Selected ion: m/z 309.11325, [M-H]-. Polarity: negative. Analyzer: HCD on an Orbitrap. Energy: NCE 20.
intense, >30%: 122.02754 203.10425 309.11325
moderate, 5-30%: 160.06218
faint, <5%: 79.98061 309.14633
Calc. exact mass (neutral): 310.1212
Any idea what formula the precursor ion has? C12H17N6O2S-
Fragment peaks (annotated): 203.10425 C9H11N6-, 160.06218 C7H6N5-, 122.02754 C3H8NO2S-
Assign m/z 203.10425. C9H11N6-
Which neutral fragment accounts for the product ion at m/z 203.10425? C3H6O2S
Molecular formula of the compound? C12H18N6O2S
What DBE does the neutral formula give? 7
Moieties: sulfonamide; pyrazole
Assigned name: N-(2-((6-(1H-pyrazol-1-yl)pyridazin-3-yl)amino)ethyl)propane-1-sulfonamide
Which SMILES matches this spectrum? CCCS(=O)(=O)NCCNc1ccc(-n2cccn2)nn1
